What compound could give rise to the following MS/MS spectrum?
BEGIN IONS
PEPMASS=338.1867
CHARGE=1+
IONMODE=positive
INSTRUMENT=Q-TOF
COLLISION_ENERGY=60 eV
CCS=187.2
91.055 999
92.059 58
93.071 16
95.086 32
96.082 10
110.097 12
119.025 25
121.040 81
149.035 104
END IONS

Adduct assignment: [M+H]+
What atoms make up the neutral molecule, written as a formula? C20H23N3O2
functional_groups: urea, benzene ring, pyridine, piperidine
Proposed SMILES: O=C(Nc1ccnc(OCc2ccccc2)c1)N1CCCC2(CC2)C1
